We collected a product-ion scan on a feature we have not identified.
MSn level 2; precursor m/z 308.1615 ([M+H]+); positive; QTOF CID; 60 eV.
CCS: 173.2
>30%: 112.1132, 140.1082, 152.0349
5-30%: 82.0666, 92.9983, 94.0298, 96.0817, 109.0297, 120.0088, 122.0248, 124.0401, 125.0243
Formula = C15H21N3O4
Smiles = C(=O)(NCC(C)N1CCCCC1=O)c1c[nH]c(=O)cc1OC
